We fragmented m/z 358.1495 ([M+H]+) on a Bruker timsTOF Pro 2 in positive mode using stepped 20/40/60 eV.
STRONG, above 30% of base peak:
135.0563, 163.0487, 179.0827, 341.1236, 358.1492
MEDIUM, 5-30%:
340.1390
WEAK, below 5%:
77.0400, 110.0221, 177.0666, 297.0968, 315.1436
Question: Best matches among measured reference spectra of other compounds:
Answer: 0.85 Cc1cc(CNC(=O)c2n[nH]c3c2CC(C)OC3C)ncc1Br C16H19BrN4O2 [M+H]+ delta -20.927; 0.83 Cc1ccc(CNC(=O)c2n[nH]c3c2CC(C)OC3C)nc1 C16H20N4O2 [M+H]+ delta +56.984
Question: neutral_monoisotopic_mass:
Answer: 357.1413
Question: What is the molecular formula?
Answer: C15H18F3N5O2
Question: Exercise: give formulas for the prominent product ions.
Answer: 341.1236 C15H16F3N4O2+; 340.1390 C15H17F3N5O+; 297.0968 C13H12F3N4O+; 179.0827 C9H11N2O2+; 163.0487 C6H6F3N2+
Question: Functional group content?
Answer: amide, pyrazole, trifluoromethyl
Question: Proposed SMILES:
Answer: CC1Cc2c(C(=O)NCc3cc(C(F)(F)F)n(C)n3)n[nH]c2C(C)O1
